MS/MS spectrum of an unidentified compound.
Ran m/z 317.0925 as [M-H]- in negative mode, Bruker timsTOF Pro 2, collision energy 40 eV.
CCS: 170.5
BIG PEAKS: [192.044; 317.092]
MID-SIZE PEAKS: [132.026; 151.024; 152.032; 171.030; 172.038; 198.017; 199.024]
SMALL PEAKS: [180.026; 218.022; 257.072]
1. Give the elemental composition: C14H14F4N2O2
2. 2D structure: CN1C(=O)CCC1C(=O)Nc1cccc(C(F)C(F)(F)F)c1
